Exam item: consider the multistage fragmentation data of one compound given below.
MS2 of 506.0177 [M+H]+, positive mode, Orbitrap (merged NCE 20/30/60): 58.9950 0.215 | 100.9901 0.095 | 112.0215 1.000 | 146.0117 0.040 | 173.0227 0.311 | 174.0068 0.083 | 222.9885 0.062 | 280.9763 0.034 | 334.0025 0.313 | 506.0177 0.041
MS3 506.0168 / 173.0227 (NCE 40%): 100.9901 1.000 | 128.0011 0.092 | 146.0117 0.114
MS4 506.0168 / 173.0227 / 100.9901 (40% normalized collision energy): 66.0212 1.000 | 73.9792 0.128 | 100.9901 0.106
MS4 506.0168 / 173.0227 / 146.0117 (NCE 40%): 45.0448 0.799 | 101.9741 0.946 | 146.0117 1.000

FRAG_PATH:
C17H13Cl2F3N7O2S+, minus C12H7ClF3N3OS gives C5H6ClN4O+, minus CHN gives C4H5ClN3O+
Formula: C17H12Cl2F3N7O2S
Smiles: CC(NC(=O)c1ncnc(N)c1Cl)c1ncc(C(=O)Nc2cc(C(F)(F)F)c(Cl)cn2)s1
